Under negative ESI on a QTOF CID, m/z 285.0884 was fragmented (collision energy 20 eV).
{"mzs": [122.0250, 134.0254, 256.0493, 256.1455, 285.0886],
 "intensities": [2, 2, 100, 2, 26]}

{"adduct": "[M-H]-", "formula": "C15H14N2O4", "precursor_ion": "C15H13N2O4-", "fragments": "256.0493 C13H8N2O4-", "smiles": "CCOc1ccc(NC(=O)c2ccc([N+](=O)[O-])cc2)cc1", "name": "N-(4-ethoxyphenyl)-4-nitrobenzamide"}
